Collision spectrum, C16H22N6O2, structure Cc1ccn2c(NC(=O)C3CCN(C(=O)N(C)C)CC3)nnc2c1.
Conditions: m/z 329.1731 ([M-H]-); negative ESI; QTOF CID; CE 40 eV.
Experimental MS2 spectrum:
147.068:100 [C7H7N4-]; 132.058:90 [C7H6N3-]; 223.120:47; 329.173:11 [C16H21N6O2-]
